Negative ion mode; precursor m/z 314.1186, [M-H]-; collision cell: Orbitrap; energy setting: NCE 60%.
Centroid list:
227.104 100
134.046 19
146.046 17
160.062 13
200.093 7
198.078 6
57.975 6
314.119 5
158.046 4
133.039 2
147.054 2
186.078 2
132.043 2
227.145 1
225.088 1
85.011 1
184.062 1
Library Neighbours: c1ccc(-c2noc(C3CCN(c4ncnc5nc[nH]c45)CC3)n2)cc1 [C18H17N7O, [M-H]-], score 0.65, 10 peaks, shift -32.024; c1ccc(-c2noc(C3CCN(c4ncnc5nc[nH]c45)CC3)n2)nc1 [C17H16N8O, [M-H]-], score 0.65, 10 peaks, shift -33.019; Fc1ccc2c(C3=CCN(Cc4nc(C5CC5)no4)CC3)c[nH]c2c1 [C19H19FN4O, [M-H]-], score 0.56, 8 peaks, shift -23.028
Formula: C14H17N7S
Diagnostic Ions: 134.046 = deprotonated adenine
Smiles: CCc1nnc(C2CCN(c3ncnc4nc[nH]c34)CC2)s1
